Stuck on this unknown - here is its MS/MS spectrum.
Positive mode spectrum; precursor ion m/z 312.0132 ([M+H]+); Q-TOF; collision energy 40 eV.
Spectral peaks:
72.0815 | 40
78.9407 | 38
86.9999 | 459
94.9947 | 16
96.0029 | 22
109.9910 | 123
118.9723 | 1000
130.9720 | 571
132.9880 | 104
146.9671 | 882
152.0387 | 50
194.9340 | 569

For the [M+H]+ case the neutral comes to 312.0132 - 1.0073 = 311.0059 Da.
73 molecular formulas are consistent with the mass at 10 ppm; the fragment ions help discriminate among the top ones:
C10H12Cl2FN3OS -0.9 ppm, 100%
C10H14ClNO4S2 +2.1 ppm, 100%
C9H14NO5PS2 +2.6 ppm, 100%
C7H11FN5O2PS2 -5.3 ppm, 100%
The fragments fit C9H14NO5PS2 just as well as C10H14ClNO4S2, but the true formula is C10H14ClNO4S2 (+2.1 ppm, RDBE 4).
So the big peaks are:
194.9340 C5H4ClO2S2+, loss of C5H11NO2
152.0387 C4H10NO3S+, loss of C6H5ClOS
132.9880 C5H6ClS+, loss of C5H9NO4S
130.9720 C5H4ClS+, loss of C5H11NO4S
118.9723 C4H4ClS+, loss of C6H11NO4S
109.9910 CH4NO3S+, loss of C9H11ClOS
72.0815 C4H10N+, loss of C6H5ClO4S2
Substructures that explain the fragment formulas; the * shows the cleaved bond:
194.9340 *S(=O)(=O)c1cc(C)c(Cl)s1
132.9880 *c1cc(C)c(Cl)s1
130.9720 *c1cc(C)c(Cl)s1
118.9723 *c1cc(*)c(Cl)s1
Solution: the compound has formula C10H14ClNO4S2 and SMILES CCCN(CC(=O)O)S(=O)(=O)c1cc(C)c(Cl)s1.
